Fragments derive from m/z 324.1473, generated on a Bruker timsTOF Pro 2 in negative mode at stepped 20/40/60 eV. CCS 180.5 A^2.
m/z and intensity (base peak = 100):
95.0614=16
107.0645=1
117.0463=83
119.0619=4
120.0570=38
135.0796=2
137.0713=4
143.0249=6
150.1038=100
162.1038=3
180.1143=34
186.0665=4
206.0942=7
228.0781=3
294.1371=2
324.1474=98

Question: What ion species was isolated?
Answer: [M-H]-
Question: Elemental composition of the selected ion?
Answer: C17H18N5O2-
Question: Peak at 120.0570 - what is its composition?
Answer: C6H6N3-
Question: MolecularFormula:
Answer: C17H19N5O2
Question: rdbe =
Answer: 11
Question: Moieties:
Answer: nitrile; urea; benzene ring; morpholine; pyrazole
Question: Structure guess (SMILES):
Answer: c1cc(C#N)ccc1NC(=O)N1CCOCC1c1c(C)n[nH]c1C
